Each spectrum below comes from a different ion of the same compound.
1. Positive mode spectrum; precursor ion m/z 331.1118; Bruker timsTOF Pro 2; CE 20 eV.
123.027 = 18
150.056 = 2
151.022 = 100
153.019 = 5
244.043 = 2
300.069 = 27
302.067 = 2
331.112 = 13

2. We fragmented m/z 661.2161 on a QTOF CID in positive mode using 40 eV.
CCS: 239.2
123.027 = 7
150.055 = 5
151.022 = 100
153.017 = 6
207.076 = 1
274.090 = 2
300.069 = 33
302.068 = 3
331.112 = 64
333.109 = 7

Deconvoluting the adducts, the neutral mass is 330.1045 from 331.1118 as [M+H]+; 330.1044 from 661.2161 as [2M+H]+.
{"formula": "C17H18N2O3S", "fragments": "from the [M+H]+ precursor, 300.069 C16H14NO3S+, 151.022 C8H7OS+, 123.027 C7H7S+", "smiles": "N(C)C(=O)c1ccc(OC)c(NC(=O)c2sccc2C2CC2)c1"}
